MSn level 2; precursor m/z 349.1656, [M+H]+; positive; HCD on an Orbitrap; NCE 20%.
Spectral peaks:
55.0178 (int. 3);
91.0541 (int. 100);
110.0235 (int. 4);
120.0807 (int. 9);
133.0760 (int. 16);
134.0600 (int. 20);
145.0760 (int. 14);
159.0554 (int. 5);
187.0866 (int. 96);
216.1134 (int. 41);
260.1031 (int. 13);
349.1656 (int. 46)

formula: C20H20N4O2
smiles: Cc1ccc(NC(=O)N2CC(c3nc(Cc4ccccc4)no3)C2)cc1
